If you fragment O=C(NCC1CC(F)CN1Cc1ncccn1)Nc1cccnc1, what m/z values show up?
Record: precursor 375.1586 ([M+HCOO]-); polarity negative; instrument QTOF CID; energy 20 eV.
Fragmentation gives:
BIG PEAKS [> 30 %]: 93.045 [C5H5N2-]. MID-SIZE PEAKS [5–30 %]: 235.101 [C11H12FN4O-] 329.151 [C16H18FN6O-]. SMALL PEAKS [≤ 5 %]: 330.148.
Ion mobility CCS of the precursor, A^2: 198.6
